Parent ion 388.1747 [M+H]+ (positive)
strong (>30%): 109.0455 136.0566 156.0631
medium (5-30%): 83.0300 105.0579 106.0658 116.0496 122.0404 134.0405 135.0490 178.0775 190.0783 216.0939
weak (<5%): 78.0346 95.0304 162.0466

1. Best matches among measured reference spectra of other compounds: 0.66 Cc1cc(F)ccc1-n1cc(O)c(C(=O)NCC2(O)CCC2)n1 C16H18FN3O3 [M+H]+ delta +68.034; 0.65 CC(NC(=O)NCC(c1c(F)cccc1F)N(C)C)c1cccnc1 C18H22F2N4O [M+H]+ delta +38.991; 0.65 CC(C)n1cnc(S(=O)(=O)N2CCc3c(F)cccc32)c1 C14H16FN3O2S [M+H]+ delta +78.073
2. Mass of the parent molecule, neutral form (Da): 387.1671
3. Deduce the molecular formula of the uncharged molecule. C20H20F3N5
4. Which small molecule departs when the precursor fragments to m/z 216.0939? C8H10F2N2
5. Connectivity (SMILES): CC(NC1CCc2nnc(-c3ccc(F)cc3)n2C1)c1ccc(C(F)F)nc1
6. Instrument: Bruker timsTOF Pro 2
7. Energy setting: 60 eV
8. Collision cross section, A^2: 181.0
